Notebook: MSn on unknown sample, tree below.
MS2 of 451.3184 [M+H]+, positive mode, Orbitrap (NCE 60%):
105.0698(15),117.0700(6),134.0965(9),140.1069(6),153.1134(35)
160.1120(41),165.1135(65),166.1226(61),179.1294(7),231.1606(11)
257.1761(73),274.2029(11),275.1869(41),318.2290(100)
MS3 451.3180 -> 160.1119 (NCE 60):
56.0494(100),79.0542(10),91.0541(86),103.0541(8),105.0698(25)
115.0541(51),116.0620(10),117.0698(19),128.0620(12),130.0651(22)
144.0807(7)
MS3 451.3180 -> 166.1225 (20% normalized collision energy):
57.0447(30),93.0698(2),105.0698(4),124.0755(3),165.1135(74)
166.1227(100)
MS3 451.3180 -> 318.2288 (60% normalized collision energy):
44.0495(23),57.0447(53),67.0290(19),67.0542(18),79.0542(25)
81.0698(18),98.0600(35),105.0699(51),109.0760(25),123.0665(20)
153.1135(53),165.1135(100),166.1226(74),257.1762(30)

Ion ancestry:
C26H39N6O+ -(C15H25N5O)-> C11H14N+
C26H39N6O+ -(C16H23N5)-> C10H16NO+
C26H39N6O+ -(C9H11N)-> C17H28N5O+
Molecular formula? C26H38N6O
Compound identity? 3-{1-[6-(PROPYLAMINO)PYRIMIDIN-4-YL]PIPERIDIN-4-YL}-N-[2-(1,2,3,4-TETRAHYDROISOQUINOLIN-2-YL)ETHYL]PROPANAMIDE
Connectivity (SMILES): CCCNc1cc(N2CCC(CCC(=O)NCCN3CCc4ccccc4C3)CC2)ncn1
